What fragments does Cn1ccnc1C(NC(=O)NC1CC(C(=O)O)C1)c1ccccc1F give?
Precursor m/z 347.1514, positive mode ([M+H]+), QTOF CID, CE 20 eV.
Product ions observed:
189.0829; 1.00 [C11H10FN2+]
206.1096; 0.37 [C11H13FN3+]
232.0885; 0.56 [C12H11FN3O+]
347.1522; 0.11 [C17H20FN4O3+]
